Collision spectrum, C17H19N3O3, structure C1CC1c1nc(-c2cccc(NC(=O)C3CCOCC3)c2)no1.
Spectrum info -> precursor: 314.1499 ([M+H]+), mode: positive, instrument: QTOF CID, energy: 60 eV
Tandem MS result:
(69.034,100) "C4H5O+"
(67.055,66) "C5H7+"
(85.066,27) "C5H9O+"
(200.083,15) "C11H10N3O+"
(134.070,12)
(90.034,9) "C6H4N+"
(92.051,7) "C6H6N+"
(65.039,6) "C5H5+"
(117.046,6) "C7H5N2+"
(117.057,6) "C8H7N+"
(135.054,6)
(134.048,6)
(130.067,6) "C9H8N+"
(104.049,6) "C7H6N+"
(156.069,5) "C10H8N2+"
(105.046,5)
(132.055,5) "C7H6N3+"
(133.062,4)
(131.061,4) "C8H7N2+"
Collision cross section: 183.2
